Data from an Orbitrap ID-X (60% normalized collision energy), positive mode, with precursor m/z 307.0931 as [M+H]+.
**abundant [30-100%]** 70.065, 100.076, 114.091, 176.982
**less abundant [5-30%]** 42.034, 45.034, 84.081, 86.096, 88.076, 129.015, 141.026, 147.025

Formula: C12H16F2N2O3S
Name: 2,6-difluoro-N-[2-(4-morpholinyl)ethyl]benzenesulfonamide
Smiles: O=S(=O)(NCCN1CCOCC1)c1c(F)cccc1F
